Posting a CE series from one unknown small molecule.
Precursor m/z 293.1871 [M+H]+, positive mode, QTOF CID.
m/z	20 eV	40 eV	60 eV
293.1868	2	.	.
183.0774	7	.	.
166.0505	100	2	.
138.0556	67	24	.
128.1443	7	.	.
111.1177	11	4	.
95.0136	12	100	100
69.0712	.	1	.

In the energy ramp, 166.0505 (C8H8NO3+) starts as the base peak and 95.0136 (C5H3O2+) ends as it.
Which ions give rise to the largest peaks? 166.0505 C8H8NO3+; 138.0556 C7H8NO2+; 111.1177 C8H15+; 95.0136 C5H3O2+. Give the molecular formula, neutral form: C16H24N2O3. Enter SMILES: CC1CCC(C)(NC(=O)C(C)NC(=O)c2ccoc2)CC1. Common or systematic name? N-(1,4-dimethylcyclohexyl)-2-[(furan-3-yl)formamido]propanamide.
